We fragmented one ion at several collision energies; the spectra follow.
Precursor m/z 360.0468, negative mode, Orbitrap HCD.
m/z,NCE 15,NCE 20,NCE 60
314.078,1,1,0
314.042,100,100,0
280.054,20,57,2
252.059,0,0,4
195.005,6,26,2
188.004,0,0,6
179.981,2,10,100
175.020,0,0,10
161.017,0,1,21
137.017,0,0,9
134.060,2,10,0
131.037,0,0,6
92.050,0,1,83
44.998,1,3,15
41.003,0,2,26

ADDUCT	[M+HCOO]-
FRAGMENTS	314.042 C15H12N3OS2-; 195.005 C8H7N2S2-; 134.060 C8H8NO-; 92.050 C6H6N-; 41.003 C2HO-
FORMULA	C15H13N3OS2
SMILES	O=C(CSCc1ccc2nsnc2c1)Nc1ccccc1
